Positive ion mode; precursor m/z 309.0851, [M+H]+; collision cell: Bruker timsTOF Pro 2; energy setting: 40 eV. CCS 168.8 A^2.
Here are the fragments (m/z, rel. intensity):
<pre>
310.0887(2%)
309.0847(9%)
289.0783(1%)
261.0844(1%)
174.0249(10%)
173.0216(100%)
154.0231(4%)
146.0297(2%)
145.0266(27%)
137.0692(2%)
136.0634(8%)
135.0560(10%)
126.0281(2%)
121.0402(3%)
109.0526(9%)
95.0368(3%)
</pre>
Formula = C15H11F3N2O2
Smiles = O=C(c1ccc(C(F)(F)F)cc1)N1CCOc2ccncc21
